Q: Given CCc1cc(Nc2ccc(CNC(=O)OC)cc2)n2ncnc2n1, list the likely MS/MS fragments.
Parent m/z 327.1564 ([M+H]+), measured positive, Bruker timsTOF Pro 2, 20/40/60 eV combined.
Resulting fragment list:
{95.035, 10} | {96.056, 8} | {110.071, 2} | {123.067, 37} | {131.061, 4} (C8H7N2+) | {137.083, 4} | {155.061, 2} | {210.103, 3} | {211.093, 3} | {225.112, 2} | {239.117, 3} | {240.125, 20} (C13H14N5+) | {252.125, 34} (C14H14N5+) | {295.131, 40} (C15H15N6O+) | {327.157, 100} (C16H19N6O2+)
CCS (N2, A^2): 184.7
